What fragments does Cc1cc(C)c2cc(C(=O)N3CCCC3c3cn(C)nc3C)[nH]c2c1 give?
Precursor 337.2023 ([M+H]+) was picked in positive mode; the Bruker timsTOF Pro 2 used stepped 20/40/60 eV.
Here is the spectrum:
**+++ >30%** 172.0768 [C11H10NO+]
**++ 5-30%** 337.2029 [C20H25N4O+],117.0705,144.0815 [C10H10N+],241.1342 [C15H17N2O+],149.1084 [C9H13N2+]
**+ <5%** 192.1140 [C10H14N3O+],166.1347 [C9H16N3+],146.0973 [C10H12N+],97.0765 [C5H9N2+],131.0731 [C9H9N+]
Collision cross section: 194.8
